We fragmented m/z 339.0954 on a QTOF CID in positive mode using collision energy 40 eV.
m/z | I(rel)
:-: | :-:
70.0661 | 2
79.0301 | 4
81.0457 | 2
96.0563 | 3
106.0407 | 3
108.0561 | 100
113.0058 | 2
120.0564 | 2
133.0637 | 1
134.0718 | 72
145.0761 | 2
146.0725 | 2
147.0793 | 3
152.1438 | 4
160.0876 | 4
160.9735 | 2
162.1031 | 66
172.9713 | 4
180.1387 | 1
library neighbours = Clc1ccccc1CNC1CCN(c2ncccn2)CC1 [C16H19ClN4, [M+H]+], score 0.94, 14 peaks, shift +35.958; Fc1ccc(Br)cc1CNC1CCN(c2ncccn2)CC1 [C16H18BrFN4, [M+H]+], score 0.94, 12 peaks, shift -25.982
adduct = [M+H]+
formula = C14H18N4O2S2
fragments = 162.1031 C9H12N3+; 160.0876 C9H10N3+; 134.0718 C7H8N3+; 108.0561 C5H6N3+; 79.0301 C4H3N2+
smiles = Cc1ccc(S(=O)(=O)NC2CCN(c3ncccn3)CC2)s1
